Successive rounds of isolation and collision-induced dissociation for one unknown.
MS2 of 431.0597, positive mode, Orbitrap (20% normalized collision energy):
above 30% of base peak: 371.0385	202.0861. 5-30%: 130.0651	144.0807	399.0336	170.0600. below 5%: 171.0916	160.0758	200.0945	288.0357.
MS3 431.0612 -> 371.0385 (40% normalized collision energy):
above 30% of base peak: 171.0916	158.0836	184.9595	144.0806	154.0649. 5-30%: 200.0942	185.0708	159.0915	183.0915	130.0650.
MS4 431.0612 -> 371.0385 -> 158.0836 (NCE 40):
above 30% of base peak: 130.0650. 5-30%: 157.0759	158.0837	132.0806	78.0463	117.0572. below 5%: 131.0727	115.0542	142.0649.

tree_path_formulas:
C20H20BrN2O4+ -(C2H4O2)-> C18H16BrN2O2+ -(C8H6BrO2)-> C10H10N2+
adduct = [M+H]+
formula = C20H19BrN2O4
smiles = COC(=O)C(Cc1c[nH]c2ccccc12)NC(=O)COc1ccc(Br)cc1
